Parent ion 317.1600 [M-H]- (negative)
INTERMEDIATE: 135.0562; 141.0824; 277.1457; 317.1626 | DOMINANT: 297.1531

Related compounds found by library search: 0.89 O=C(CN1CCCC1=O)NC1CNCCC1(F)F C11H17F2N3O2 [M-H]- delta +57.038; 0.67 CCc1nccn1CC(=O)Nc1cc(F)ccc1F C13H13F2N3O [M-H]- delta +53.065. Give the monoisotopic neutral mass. 318.1667. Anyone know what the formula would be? C14H21F3N4O. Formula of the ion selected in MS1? C14H20F3N4O-. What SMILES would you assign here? C1CC(NC(=O)CCc2ccnn2C)CN(CC(F)(F)F)C1. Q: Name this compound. 3-(1-methyl-1H-pyrazol-5-yl)-N-[1-(2,2,2-trifluoroethyl)piperidin-3-yl]propanamide. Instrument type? Bruker timsTOF Pro 2. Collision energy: 20 eV. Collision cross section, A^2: 174.2.
